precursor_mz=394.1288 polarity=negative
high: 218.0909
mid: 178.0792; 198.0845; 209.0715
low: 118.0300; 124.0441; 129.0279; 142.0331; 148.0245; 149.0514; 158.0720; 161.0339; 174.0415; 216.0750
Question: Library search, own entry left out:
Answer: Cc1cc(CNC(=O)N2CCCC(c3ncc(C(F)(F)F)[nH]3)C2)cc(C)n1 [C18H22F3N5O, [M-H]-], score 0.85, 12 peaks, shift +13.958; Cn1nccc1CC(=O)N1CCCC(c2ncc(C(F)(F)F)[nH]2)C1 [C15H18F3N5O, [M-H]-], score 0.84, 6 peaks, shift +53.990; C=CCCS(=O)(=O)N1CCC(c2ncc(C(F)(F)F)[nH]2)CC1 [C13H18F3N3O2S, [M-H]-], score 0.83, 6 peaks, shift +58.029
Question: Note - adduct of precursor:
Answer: [M-H]-
Question: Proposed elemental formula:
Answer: C18H17F4N5O
Question: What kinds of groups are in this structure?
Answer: nitrile; urea; benzene ring; piperidine; imidazole; trifluoromethyl; aryl fluoride
Question: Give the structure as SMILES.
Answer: c1cc(C#N)c(F)cc1CNC(=O)N1CCCC(c2ncc(C(F)(F)F)[nH]2)C1
Question: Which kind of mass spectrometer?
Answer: Bruker timsTOF Pro 2
Question: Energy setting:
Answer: 60 eV
Question: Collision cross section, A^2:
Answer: 211.0
